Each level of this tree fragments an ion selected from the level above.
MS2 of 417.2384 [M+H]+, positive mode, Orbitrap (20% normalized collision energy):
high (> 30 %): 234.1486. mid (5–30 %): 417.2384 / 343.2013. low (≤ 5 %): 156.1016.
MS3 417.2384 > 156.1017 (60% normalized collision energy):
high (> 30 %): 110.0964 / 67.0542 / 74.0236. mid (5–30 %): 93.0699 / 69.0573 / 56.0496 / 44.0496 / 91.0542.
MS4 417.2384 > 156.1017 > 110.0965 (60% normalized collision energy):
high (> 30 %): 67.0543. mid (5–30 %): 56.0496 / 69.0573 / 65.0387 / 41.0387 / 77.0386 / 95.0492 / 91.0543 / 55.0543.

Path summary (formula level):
C23H33N2O5+ -(C15H19NO3)-> C8H14NO2+ -(CH2O2)-> C7H12N+
FORMULA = C23H32N2O5
CLASS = Amino acids, peptides, and analogues
SMILES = CCOC(=O)C(CCc1ccccc1)NC(C)C(=O)N1C(C(=O)O)CC2CCCC21
NAME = Ramipril (Altace)
